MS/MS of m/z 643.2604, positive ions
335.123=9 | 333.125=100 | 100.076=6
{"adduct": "[2M+Na]+", "formula": "C15H22N2O3S", "fragments": "100.076 C5H10NO+", "smiles": "CCN(CC1CCCO1)C(=O)CN(C)C(=O)c1cccs1", "instrument": "Bruker timsTOF Pro 2", "collision_energy": "stepped 20/40/60 eV", "ccs": "236.1"}
